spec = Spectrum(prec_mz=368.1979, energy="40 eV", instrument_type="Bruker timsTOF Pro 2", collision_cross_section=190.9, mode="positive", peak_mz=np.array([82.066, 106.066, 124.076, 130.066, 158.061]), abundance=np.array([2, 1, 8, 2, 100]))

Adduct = [M+H]+
Neutral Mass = 367.1896
Candidate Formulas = C21H25N3O3 (+2.8 ppm), C16H25F4N3O2 (+6.4 ppm), C19H24F3N3O (+9.5 ppm); 46 CHNOPSFCl formulas within 10 ppm
Formula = C21H25N3O3
Rdbe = 11
Smiles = Cc1ccc(C(CNC(=O)c2c(C)[nH]c3ccccc23)N2CCOCC2)o1
